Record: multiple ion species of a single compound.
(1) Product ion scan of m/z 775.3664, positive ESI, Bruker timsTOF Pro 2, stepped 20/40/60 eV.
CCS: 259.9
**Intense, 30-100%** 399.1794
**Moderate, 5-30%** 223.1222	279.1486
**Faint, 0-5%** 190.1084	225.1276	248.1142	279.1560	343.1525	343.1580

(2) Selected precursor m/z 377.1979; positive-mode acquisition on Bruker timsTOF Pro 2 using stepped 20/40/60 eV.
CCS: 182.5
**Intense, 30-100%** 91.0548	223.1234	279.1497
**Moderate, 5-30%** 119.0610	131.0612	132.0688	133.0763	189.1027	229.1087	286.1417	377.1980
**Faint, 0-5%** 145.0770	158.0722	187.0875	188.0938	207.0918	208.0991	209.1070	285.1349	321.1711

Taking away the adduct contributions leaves 376.1886 from 775.3664 as [2M+Na]+, 376.1906 from 377.1979 as [M+H]+.
- Formula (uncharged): C22H24N4O2
- Annotate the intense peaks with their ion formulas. from the [2M+Na]+ precursor, 399.1794 C22H24N4NaO2+, 343.1525 C19H20N4NaO+, 279.1486 C18H19N2O+, 223.1222 C15H15N2+
- Annotation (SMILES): CCc1nc(CN2CC(C)C(=O)N(Cc3ccccc3)c3ccccc32)no1
